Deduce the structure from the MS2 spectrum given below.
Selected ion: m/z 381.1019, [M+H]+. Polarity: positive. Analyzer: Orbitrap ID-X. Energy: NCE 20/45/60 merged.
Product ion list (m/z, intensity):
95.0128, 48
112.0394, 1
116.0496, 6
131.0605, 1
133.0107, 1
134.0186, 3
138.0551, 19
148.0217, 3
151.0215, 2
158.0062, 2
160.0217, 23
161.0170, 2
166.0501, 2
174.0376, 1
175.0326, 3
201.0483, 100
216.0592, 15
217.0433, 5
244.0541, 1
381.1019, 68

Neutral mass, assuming [M+H]+: 381.1019 - 1.0073 = 380.0946 Da.
How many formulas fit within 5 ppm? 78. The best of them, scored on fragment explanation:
C10H18FN8O3PS +0.5 ppm, 100%
C13H15F3N4O6 +0.7 ppm, 98%
C19H16N4O3S +0.8 ppm, 100%
C15H19ClF2N2O5 -1.1 ppm, 85%
C16H17FN4O4S -2.2 ppm, 100%
Coverage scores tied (C19H16N4O3S, C16H17FN4O4S); formula set to C19H16N4O3S (+0.8 ppm, RDBE 14).
Explaining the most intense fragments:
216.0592 C11H10N3S+, loss of C8H7NO3
160.0217 C9H6NS+, loss of C10H11N3O3
138.0551 C7H8NO2+, loss of C12H9N3OS
95.0128 C5H3O2+, loss of C14H14N4OS
Substructures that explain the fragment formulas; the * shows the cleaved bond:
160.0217 *c1ccc(-c2csc(*)n2)cc1
138.0551 *C(C)NC(=O)c1ccco1
95.0128 *C(=O)c1ccco1
The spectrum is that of N-(1-{3-[4-(2-METHYL-1,3-THIAZOL-4-YL)PHENYL]-1,2,4-OXADIAZOL-5-YL}ETHYL)FURAN-2-CARBOXAMIDE, C19H16N4O3S, SMILES Cc1nc(-c2ccc(-c3noc(C(C)NC(=O)c4ccco4)n3)cc2)cs1.
